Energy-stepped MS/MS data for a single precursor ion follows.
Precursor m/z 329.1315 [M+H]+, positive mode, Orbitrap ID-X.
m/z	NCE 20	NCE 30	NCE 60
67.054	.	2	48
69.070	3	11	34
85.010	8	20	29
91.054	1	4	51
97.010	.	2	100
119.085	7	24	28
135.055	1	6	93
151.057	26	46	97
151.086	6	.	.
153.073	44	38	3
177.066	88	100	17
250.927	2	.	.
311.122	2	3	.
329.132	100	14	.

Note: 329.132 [C18H21N2O2S+] is the top peak at low CE, replaced by 97.010 [C5H5S+] once the energy is high.
1. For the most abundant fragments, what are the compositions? 177.066 C9H9N2O2+; 153.073 C9H13S+; 151.057 C9H11S+; 135.055 C7H7N2O+; 97.010 C5H5S+; 85.010 C4H5S+; 69.070 C5H9+; 67.054 C5H7+
2. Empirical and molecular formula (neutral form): C18H20N2O2S
3. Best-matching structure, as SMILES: CC(=O)Nc1cccc(NC(=O)C2(c3cccs3)CCCC2)c1
